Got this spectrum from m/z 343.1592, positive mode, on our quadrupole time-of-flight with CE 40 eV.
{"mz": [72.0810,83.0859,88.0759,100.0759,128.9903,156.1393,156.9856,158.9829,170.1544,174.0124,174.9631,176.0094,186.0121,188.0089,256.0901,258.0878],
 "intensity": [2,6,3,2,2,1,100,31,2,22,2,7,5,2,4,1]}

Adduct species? [M+H]+. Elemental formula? C17H24ClFN2O2. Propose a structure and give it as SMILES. CC(C)CC(CNC(=O)c1cc(Cl)ccc1F)N1CCOCC1.
